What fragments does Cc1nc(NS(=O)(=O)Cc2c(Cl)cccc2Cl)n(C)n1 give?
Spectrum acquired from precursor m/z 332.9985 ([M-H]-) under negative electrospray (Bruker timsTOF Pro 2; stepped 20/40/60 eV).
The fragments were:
m/z 82.0411 0.07; 109.0522 0.25; 110.0599 0.89; 174.0215 0.35; 249.0557 0.09; 332.9987 1.00
